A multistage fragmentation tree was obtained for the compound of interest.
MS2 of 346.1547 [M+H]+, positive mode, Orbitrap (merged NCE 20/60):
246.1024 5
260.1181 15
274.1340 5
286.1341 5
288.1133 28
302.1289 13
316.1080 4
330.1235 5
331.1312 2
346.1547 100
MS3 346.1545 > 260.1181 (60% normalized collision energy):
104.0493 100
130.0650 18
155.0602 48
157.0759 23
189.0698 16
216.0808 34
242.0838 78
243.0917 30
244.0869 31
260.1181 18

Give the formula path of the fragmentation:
C21H20N3O2+ -(C4H6O2)-> C17H14N3+
Formula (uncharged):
C21H19N3O2
Q: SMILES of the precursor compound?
CCc1c(-c2ccccc2)nc(N)c(C#N)c1-c1ccc(O)c(OC)c1
